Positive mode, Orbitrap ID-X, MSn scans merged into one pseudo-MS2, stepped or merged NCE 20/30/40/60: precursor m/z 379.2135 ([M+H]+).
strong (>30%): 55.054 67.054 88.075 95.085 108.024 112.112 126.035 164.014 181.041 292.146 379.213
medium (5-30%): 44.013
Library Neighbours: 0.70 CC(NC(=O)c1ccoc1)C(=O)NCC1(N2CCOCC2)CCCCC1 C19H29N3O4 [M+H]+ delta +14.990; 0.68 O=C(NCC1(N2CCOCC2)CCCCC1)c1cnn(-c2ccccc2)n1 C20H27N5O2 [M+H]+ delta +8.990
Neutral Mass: 378.2067
Candidate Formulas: C19H27FN4O3 (-1.3 ppm), C13H28FN8O2P (+1.4 ppm), C14H27F5N4O2 (+2.1 ppm), C16H28F2N4O4 (-4.3 ppm); 26 CHNOPSFCl formulas within 5 ppm
Formula: C19H27FN4O3
Fragments: 292.146 C15H19FN3O2+, 181.041 C8H6FN2O2+, 164.014 C8H3FNO2+, 112.112 C7H14N+, 108.024 C6H3FN+, 95.085 C7H11+, 88.075 C4H10NO+, 55.054 C4H7+
Groups: amide; tertiary amine; urea; benzene ring; morpholine; aryl fluoride
Smiles: NC(=O)c1ccc(F)c(NC(=O)NCC2(N3CCOCC3)CCCCC2)c1
